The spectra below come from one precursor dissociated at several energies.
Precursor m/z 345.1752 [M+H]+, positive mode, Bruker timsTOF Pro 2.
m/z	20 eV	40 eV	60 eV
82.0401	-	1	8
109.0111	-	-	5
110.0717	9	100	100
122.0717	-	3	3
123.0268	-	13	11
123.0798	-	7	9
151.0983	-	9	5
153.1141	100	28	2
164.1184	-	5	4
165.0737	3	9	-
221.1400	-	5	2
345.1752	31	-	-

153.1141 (C7H13N4+) is most intense at low collision energy but is overtaken by 110.0717 (C5H8N3+) at high collision energy.
{"formula": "C18H24N4OS", "smiles": "c1cccc(SC(C(=O)N(C)Cc2nnc3n2CCC3)C(C)C)c1"}
